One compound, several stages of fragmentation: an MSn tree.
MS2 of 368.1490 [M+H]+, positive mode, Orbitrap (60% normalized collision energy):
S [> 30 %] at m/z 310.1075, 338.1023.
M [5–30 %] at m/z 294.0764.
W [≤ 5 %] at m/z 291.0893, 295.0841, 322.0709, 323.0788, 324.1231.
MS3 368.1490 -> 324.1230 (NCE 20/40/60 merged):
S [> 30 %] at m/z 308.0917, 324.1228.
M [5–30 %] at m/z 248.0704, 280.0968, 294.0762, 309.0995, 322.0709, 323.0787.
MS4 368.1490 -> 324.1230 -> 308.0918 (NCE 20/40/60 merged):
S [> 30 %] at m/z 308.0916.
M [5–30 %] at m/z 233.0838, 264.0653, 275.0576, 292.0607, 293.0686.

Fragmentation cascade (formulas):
C21H22NO5+ -(C2H4O)-> C19H18NO4+ -(CH4)-> C18H14NO4+
So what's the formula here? C21H21NO5. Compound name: Oxypalmatine. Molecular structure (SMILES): COc1cc2c(cc1OC)-c1cc3ccc(OC)c(OC)c3c(=O)n1CC2.
